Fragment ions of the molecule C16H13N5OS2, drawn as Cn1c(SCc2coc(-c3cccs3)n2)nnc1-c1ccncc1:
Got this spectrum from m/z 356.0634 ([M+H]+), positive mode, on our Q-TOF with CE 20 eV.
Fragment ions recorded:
strong (>30%): 164.017 [C8H6NOS+] 356.063 [C16H14N5OS2+]
medium (5-30%): 136.022 [C7H6NS+] 109.011 166.014
